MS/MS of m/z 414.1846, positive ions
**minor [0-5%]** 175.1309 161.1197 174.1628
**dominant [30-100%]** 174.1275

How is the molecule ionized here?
[M+H]+
Which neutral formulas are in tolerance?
C22H27N3O3S (0.0 ppm), C12H28FN9O2S2 (-4.4 ppm), C15H29F5NO4P (+4.6 ppm); 57 CHNOPSFCl formulas within 5 ppm
What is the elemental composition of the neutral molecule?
C22H27N3O3S
Which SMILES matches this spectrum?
Cc1cc(C)c2c(c1)N(CC(=O)N1c3ccc(S(N)(=O)=O)cc3CC1C)CCC2
Instrument:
Orbitrap ID-X
Energy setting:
30% (normalized)
